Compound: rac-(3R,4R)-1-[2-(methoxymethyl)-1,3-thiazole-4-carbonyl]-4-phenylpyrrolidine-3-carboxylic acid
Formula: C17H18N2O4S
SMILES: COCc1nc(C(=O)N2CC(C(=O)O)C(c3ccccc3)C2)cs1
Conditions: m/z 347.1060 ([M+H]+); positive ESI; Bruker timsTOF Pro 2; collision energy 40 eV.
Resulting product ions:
strong (>30%): 156.012 [C6H6NO2S+]
medium (5-30%): 98.006 [C4H4NS+] 126.001 [C5H4NOS+] 167.028 [C7H7N2OS+]
weak (<5%): 117.070 [C9H9+] 129.070 [C10H9+] 138.001 [C6H4NOS+] 144.081 [C10H10N+] 145.065 [C10H9O+] 174.022
Collision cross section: 182.4
